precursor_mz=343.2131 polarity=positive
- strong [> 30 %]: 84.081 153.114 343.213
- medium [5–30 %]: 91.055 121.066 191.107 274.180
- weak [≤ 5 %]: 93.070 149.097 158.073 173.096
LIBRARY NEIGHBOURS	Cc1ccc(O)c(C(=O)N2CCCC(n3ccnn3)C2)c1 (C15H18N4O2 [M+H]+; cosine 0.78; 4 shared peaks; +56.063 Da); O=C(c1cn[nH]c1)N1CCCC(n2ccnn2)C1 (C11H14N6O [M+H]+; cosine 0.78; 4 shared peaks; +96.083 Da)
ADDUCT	[M+H]+
CANDIDATE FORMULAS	C19H26N4O2 (+0.7 ppm), C14H29F3N4S (-2.0 ppm), C14H32FN2O4P (-7.4 ppm), C14H24F2N8 (-9.9 ppm); 33 CHNOPSFCl formulas within 10 ppm
FORMULA	C19H26N4O2
DIAGNOSTIC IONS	91.055 = benzyl/tropylium, 84.081 = tetrahydropyridinium (piperidine type)
SMILES	COc1ccccc1CC(C)CC(=O)N1CCCC(n2cncn2)C1
INSTRUMENT	Bruker timsTOF Pro 2
COLLISION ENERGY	20/40/60 eV combined
CCS	175.5
